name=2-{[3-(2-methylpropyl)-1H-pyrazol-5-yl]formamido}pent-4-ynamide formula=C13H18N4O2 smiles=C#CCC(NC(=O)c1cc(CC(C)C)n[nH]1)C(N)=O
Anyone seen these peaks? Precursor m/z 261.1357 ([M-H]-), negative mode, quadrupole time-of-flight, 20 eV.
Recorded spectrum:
123.093 : 4
148.088 : 7
166.099 : 100
191.118 : 3
204.100 : 4
218.131 : 9
243.125 : 30
261.136 : 11
CCS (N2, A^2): 167.9
